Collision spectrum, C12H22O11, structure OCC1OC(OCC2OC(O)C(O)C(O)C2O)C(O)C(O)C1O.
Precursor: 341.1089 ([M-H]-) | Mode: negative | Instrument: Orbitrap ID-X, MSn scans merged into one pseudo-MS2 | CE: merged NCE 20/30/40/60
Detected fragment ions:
44.9979:5[CHO2-] 55.0188:28[C3H3O-] 57.0345:8[C3H5O-] 59.0134:100[C2H3O2-] 71.0134:51[C3H3O2-] 73.0292:9[C3H5O2-] 85.0293:17[C4H5O2-] 89.0238:66[C3H5O3-] 101.0240:51[C4H5O3-] 113.0241:20[C5H5O3-] 119.0343:14[C4H7O4-] 131.0339:5[C5H7O4-] 143.0341:12[C6H7O4-] 161.0449:16[C6H9O5-] 179.0552:50[C6H11O6-] 221.0660:46[C8H13O7-]
